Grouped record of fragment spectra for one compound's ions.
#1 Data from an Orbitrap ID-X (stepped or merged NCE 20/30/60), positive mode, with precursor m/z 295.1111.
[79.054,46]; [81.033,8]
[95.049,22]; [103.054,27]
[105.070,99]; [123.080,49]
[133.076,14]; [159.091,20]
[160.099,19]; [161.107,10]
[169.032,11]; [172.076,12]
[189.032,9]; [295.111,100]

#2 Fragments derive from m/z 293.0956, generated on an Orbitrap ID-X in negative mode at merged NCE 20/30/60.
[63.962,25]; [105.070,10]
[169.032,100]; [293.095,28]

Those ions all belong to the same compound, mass 294.1038 from 295.1111 as [M+H]+; 294.1029 from 293.0956 as [M-H]-.
1. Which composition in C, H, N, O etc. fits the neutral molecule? C14H18N2O3S
2. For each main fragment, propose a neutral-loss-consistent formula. from the [M-H]- precursor, 169.032 C8H9O2S-; 105.070 C8H9-; 63.962 O2S-
3. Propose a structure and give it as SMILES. Cc1ccc(S(=O)(=O)Nc2cc(C(C)C)on2)c(C)c1
